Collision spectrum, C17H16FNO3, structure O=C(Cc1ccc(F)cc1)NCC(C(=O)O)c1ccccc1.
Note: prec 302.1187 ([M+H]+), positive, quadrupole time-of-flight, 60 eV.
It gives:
mz 77.039 abund 0.19 [C6H5+], mz 79.055 abund 0.02 [C6H7+], mz 83.029 abund 0.15, mz 91.054 abund 0.07 [C7H7+], mz 93.070 abund 0.03 [C7H9+], mz 103.055 abund 0.66 [C8H7+], mz 109.045 abund 1.00 [C7H6F+], mz 120.081 abund 0.21 [C8H10N+]
CCS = 164.2
